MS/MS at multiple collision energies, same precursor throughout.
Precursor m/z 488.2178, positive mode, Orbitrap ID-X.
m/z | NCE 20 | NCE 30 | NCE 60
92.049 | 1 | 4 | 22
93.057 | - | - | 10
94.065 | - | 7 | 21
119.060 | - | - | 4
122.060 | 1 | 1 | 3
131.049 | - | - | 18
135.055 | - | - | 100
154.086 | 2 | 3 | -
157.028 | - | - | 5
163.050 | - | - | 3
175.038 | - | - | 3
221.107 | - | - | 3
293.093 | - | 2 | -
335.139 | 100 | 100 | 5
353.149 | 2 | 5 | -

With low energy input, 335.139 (C20H19N2O3+) is the prominent product ion; with high energy input, 135.055 (C7H7N2O+) is.
ADDUCT: [M+H]+
FRAGMENTS: 335.139 C20H19N2O3+; 135.055 C7H7N2O+; 94.065 C6H8N+; 92.049 C6H6N+
FORMULA: C28H29N3O5
SMILES: c1cc(C2C(=C(O)c3c(C)[nH]c(C(=O)OC)c3C)C(=O)C(=O)N2Cc2cccnc2)ccc1C(C)C
